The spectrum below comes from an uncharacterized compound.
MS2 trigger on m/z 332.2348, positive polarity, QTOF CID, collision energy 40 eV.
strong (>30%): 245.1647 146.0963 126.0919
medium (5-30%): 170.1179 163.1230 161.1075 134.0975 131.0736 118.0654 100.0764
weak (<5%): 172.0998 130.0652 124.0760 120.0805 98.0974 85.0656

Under [M+H]+, neutral M equals 332.2348 - 1.0073 = 331.2275 Da.
My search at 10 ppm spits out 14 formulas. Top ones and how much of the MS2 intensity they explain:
C17H34NO3P -0.3 ppm, 43%
C16H30FN3O3 +1.2 ppm, 26%
C19H29N3O2 +4.7 ppm, 100%
C24H29N -7.5 ppm, 52%
C12H26FN9O +9.3 ppm, 54%
Fragment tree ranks C19H29N3O2 first (+4.7 ppm, RDBE 7).
Explaining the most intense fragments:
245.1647 C15H21N2O+, loss of morpholine (C4H9NO)
170.1179 C9H16NO2+, loss of C10H14N2
161.1075 C10H13N2+, loss of C9H17NO2
146.0963 C10H12N+, loss of C9H18N2O2
134.0975 C9H12N+, loss of C10H18N2O2
131.0736 C9H9N+, loss of C10H21N2O2
126.0919 C7H12NO+, loss of C12H18N2O
118.0654 C8H8N+, loss of C11H22N2O2
100.0764 C5H10NO+, loss of C14H20N2O; methylene-morpholinium
Fragment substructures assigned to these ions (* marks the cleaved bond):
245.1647 *CCCCC(=O)N1CCN(C)c2ccccc2C1
170.1179 *C(=O)CCCCN1CCOCC1
161.1075 *N1CCN(C)c2ccccc2C1
146.0963 *CCN(C)c1ccccc1C*
Record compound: 1-(1-methyl-2,3,4,5-tetrahydro-1H-1,4-benzodiazepin-4-yl)-5-(morpholin-4-yl)pentan-1-one [C19H29N3O2] CN1CCN(C(=O)CCCCN2CCOCC2)Cc2ccccc21
Alternative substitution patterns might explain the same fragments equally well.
